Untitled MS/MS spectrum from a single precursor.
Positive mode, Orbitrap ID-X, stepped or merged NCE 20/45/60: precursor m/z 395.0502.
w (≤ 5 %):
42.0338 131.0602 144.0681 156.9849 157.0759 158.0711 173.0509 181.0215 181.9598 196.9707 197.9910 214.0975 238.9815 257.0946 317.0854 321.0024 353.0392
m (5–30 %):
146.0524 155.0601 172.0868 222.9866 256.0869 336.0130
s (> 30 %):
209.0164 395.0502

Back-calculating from [M+H]+, 395.0502 - 1.0073 yields a neutral mass of 394.0429 Da.
The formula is C19H15BrN4O (0.0 ppm, RDBE 14).
Main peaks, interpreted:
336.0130 C17H11BrN3+, loss of C2H5NO
256.0869 C17H10N3+, loss of C2H6BrNO
222.9866 C9H8BrN2+, loss of C10H8N2O
172.0868 C10H10N3+, loss of C9H6BrNO
155.0601 C10H7N2+, loss of C9H9BrN2O
Annotation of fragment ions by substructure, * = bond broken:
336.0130 *N=C(CC(*)c1ccc2nccnc2c1)c1ccc(Br)cc1
222.9866 *C1CC(c2ccc(Br)cc2)=NN1*
155.0601 *CC(*)c1ccc2nccnc2c1
It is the C19H15BrN4O compound drawn as c12ccc(C3CC(c4ccc(Br)cc4)=NN3C(C)=O)cc1nccn2.
